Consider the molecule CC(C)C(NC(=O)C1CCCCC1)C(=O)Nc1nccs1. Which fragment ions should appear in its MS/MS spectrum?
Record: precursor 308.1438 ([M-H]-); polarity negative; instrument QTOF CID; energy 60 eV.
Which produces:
DOMINANT (> 30 %) | 99.0016
INTERMEDIATE (5–30 %) | 65.0136, 71.9907, 97.0280, 97.9938, 121.0288, 136.0877, 140.0828, 164.0830
MINOR (≤ 5 %) | 67.0301, 82.0407, 92.0255
Ion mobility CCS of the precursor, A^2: 179.6
